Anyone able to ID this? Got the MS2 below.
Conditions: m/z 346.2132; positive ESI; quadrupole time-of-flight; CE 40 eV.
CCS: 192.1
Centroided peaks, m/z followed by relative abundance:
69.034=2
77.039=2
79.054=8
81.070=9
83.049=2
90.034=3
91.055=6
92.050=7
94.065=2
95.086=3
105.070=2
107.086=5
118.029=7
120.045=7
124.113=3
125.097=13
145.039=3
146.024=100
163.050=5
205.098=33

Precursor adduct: [M+H]+. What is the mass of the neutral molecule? 345.2052. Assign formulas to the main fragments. 205.098 C11H13N2O2+; 146.024 C8H4NO2+; 125.097 C8H13O+. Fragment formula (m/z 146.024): C8H4NO2+. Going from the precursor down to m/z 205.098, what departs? C8H15NO. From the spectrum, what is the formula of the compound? C19H27N3O3. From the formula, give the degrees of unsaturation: 8. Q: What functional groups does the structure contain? amide; urea; benzene ring. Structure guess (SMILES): CC(C)NC(=O)Nc1cccc(C(=O)NC2(C)CCOC2C2CC2)c1.
